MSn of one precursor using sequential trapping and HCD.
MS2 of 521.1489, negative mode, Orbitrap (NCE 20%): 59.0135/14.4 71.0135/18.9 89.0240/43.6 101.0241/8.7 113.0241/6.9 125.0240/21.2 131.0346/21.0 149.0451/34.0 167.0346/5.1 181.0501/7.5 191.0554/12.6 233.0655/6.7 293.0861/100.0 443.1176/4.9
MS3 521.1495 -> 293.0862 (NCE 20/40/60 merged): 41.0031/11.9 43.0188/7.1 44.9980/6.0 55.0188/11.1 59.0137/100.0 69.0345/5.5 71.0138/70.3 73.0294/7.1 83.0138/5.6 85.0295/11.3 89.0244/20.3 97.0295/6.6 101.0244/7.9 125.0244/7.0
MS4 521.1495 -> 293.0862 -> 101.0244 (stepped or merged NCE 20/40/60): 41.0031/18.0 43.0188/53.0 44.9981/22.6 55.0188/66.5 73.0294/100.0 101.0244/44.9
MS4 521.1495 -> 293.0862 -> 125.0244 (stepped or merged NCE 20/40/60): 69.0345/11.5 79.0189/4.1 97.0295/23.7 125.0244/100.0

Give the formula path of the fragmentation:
C21H29O15- -(C10H12O6)-> C11H17O9- -(C7H12O6)-> C4H5O3-
C21H29O15- -(C10H12O6)-> C11H17O9- -(C5H12O6)-> C6H5O3-
Q: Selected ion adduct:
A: [M+HCOO]-
Q: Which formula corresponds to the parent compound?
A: C20H28O13
Q: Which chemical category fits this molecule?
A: Organooxygen compounds / Carbohydrates and carbohydrate conjugates
Q: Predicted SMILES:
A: COC(=O)c1ccc(OC)cc1OC1OC(COC2OCC(O)C(O)C2O)C(O)C(O)C1O
Q: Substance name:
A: Primeverin
